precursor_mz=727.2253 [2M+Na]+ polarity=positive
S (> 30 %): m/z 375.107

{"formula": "C18H16N4O4", "instrument": "Bruker timsTOF Pro 2", "collision_energy": "20 eV", "ccs": "255.8"}
